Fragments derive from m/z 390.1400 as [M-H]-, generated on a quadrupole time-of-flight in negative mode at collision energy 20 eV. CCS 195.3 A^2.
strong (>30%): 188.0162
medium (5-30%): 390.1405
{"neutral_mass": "391.1467", "formula": "C21H21N5OS", "smiles": "O=C(C(Sc1nnc2[nH]c3ccccc3n12)c1ccccc1)N1CCCCC1"}
